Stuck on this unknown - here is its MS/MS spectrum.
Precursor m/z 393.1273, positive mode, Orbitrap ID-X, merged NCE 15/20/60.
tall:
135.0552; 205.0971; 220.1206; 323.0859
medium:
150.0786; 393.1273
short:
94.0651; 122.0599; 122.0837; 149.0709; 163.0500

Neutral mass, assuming [M+H]+: 393.1273 - 1.0073 = 392.1200 Da.
Filtering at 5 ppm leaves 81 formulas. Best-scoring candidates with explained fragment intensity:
C12H16ClF3N10 +0.1 ppm, 100%
C11H17FN8O7 -1.0 ppm, 100%
C19H21FN2O4S -1.5 ppm, 100%
C14H16N8O6 +1.9 ppm, 100%
Both C19H21FN2O4S and C14H16N8O6 annotate the same product ions, yet the formula is C19H21FN2O4S (-1.5 ppm, RDBE 10).
Can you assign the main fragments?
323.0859 C15H16FN2O3S+, loss of C4H6O
220.1206 C12H16N2O2+, loss of C7H6FO2S
205.0971 C11H13N2O2+, loss of C8H9FO2S
150.0786 C8H10N2O+, loss of C11H12FO3S
135.0552 C7H7N2O+, loss of C12H15FO3S
Likely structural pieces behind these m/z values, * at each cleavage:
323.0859 *COc1ccc(NS(=O)(=O)c2ccc(F)cc2C)cc1N(*)C
220.1206 *Nc1ccc2c(c1)N(C)C(=O)C(C)(C)CO2
Identified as CN1C(=O)C(C)(C)COc2ccc(NS(=O)(=O)c3ccc(F)cc3C)cc21 (molecular formula C19H21FN2O4S).
